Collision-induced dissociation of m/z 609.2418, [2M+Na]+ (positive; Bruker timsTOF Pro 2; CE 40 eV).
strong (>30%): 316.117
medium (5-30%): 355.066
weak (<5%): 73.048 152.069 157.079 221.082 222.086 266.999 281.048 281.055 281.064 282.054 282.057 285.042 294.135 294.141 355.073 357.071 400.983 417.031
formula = C15H19NO5
smiles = COc1ccc(OCC(=O)N2CCCC(C(=O)O)C2)cc1
